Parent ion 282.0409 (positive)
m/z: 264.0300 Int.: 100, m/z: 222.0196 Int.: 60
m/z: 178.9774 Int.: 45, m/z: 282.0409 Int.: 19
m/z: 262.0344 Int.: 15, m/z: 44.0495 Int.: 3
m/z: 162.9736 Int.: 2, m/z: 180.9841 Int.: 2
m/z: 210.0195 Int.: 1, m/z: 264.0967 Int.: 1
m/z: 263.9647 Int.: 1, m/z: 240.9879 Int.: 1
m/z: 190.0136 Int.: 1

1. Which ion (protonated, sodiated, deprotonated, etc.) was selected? [M+H]+
2. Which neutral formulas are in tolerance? C8H4F5N5O (+0.1 ppm), C10H10F3NO3S (+1.0 ppm), C8H12F5NS2 (+1.7 ppm), C7H8F5NO5 (+4.8 ppm); 24 CHNOPSFCl formulas within 5 ppm
3. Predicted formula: C10H10F3NO3S
4. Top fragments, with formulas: 264.0300 C10H9F3NO2S+, 262.0344 C10H10F2NO3S+, 222.0196 C8H7F3NOS+, 178.9774 C6H2F3OS+, 44.0495 C2H6N+
5. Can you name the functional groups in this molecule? carboxylic acid, amide, thiophene, trifluoromethyl
6. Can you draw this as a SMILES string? CN(CCC(=O)O)C(=O)c1ccsc1C(F)(F)F
7. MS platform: Orbitrap ID-X
8. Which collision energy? NCE 15
